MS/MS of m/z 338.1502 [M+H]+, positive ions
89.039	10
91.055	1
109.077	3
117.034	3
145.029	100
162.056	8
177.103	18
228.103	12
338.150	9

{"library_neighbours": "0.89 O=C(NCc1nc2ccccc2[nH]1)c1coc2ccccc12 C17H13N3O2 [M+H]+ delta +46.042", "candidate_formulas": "C13H24ClF4NO2 (-0.7 ppm), C19H19N3O3 (+0.8 ppm), C16H20FN3O4 (-2.6 ppm), C9H20ClF4N7 (+7.2 ppm); 50 CHNOPSFCl formulas within 10 ppm", "formula": "C19H19N3O3", "fragments": "228.103 C14H14NO2+; 177.103 C10H13N2O+; 145.029 C9H5O2+", "smiles": "C1(NC(=O)c2coc3ccccc23)(c2noc(C3CC3)n2)CCCC1", "instrument": "Bruker timsTOF Pro 2", "collision_energy": "stepped 20/40/60 eV", "ccs": "180.3"}
